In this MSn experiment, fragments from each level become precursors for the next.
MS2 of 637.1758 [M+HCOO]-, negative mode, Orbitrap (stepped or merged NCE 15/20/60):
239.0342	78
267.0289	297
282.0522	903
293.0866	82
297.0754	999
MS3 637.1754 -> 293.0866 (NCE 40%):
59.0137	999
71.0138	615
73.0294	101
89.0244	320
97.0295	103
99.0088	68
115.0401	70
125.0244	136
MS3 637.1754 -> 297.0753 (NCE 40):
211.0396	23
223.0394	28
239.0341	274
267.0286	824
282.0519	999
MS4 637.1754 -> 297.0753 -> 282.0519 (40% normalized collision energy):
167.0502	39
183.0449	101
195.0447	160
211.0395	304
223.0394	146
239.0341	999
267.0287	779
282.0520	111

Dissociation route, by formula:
C29H33O16- -(C18H16O7)-> C11H17O9-
C29H33O16- -(C12H20O11)-> C17H13O5- -(CH3)-> C16H10O5-
FORMULA	C28H32O14
CLASS	Phenylpropanoids and polyketides > Isoflavonoids > Isoflavonoid O-glycosides
SMILES	COc1ccc(-c2coc3c(OC)c(OC4OC(COC5OCC(O)(CO)C5O)C(O)C(O)C4O)ccc3c2=O)cc1
MAIN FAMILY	Rutaceae
